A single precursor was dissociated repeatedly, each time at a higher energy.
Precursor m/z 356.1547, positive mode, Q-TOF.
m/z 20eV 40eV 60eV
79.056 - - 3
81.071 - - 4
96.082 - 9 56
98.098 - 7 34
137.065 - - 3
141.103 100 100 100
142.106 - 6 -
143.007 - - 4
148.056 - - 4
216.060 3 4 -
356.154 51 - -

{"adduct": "[M+H]+", "fragments": "141.103 C7H13N2O+; 98.098 C6H12N+; 96.082 C6H10N+", "formula": "C17H23ClFN3O2", "smiles": "O=C(NCC1CCCNC1)N1CCOC(c2ccc(F)c(Cl)c2)C1"}
